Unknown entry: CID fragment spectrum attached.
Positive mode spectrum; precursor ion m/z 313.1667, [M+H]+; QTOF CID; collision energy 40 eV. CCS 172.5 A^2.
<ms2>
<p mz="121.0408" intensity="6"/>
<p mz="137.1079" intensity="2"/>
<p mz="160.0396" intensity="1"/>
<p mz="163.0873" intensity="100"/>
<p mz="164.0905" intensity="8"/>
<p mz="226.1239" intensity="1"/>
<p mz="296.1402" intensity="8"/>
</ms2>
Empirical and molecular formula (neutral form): C17H20N4O2. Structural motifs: amide; benzene ring; pyrazole. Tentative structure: Cc1ccc(C(N)=O)cc1NC(=O)c1cnn2c1CC(C)CC2.
